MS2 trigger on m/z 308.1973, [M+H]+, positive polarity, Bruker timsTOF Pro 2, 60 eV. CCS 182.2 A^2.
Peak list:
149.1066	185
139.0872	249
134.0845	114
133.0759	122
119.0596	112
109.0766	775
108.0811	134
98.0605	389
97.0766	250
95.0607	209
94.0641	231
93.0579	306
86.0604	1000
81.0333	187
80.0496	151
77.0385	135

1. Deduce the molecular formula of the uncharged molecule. C16H25N3O3
2. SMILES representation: Cc1n[nH]c(C)c1C1COCCN1C(=O)C1CC(OCC)C1
